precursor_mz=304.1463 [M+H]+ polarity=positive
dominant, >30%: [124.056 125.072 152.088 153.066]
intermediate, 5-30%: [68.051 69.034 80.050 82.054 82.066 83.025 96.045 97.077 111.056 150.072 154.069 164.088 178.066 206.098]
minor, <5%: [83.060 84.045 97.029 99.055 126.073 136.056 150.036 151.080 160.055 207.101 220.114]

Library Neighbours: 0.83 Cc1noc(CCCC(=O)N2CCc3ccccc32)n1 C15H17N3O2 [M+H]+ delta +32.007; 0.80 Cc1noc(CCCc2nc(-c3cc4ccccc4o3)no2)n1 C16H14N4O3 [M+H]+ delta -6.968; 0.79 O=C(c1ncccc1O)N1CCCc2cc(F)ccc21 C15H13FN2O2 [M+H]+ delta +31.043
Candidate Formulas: C11H21F4N3S (-0.7 ppm), C16H18FN3O2 (+2.4 ppm), C13H22ClF4N (+4.4 ppm), C8H22FN5O4S (+4.5 ppm), C9H15F2N9O (+7.5 ppm); 27 CHNOPSFCl formulas within 10 ppm
Formula: C16H18FN3O2
Fragments: 206.098 C12H13FNO+, 153.066 C7H9N2O2+, 152.088 C9H11FN+, 124.056 C7H7FN+, 111.056 C5H7N2O+, 97.077 C5H9N2+, 82.054 C4H6N2+, 69.034 C4H5O+
Smiles: Cc1noc(CCCC(=O)N2CCCc3cc(F)ccc32)n1
Instrument: Bruker timsTOF Pro 2
Collision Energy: 40 eV
Ccs: 170.0
